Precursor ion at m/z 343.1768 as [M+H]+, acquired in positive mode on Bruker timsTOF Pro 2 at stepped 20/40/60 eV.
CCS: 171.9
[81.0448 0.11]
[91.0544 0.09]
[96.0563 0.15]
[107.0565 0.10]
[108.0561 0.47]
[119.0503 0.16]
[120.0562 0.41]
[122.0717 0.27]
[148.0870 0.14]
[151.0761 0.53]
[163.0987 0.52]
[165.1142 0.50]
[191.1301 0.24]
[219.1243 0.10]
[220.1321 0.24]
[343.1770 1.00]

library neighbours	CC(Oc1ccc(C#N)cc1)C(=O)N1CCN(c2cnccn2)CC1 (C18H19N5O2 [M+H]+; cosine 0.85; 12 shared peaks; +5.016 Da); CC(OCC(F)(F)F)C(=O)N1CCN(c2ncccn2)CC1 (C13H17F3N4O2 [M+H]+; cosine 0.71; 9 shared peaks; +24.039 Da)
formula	C18H22N4O3
precursor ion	C18H23N4O3+
smiles	COc1ccc(OC(C)C(=O)N2CCN(c3cnccn3)CC2)cc1
